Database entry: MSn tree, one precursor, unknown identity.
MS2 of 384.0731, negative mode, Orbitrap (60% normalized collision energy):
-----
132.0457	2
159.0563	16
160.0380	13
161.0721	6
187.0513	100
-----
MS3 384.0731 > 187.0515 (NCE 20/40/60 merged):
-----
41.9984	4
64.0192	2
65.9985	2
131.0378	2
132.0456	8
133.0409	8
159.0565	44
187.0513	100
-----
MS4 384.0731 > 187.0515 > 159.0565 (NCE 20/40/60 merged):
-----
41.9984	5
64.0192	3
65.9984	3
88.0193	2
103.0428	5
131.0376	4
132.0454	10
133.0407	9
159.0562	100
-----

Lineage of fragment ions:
C17H14ClF3N3O2- -(C7H7ClF3N)-> C10H7N2O2- -(CO)-> C9H7N2O-
{"adduct": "[M+Cl]-", "formula": "C17H14F3N3O2", "smiles": "Cc1cc(C)n(CC(=O)Nc2ccccc2C(F)(F)F)c(=O)c1C#N"}
